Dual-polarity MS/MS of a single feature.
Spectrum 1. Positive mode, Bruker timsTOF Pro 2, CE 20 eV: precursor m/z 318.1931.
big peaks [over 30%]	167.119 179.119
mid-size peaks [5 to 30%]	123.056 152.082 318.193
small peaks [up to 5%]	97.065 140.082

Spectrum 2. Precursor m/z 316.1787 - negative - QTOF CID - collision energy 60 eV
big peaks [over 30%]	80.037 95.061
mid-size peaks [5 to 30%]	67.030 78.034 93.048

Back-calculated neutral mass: 317.1858 from 318.1931 as [M+H]+; 317.1860 from 316.1787 as [M-H]-.
Molecular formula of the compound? C16H23N5O2. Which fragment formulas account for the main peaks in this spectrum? from the [M-H]- precursor, 95.061 C5H7N2-, 80.037 C4H4N2-, 78.034 C5H4N-, 67.030 C3H3N2-. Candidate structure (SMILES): CCc1cc(C(=O)NCC2CCCOC2c2ccnn2C)[nH]n1.
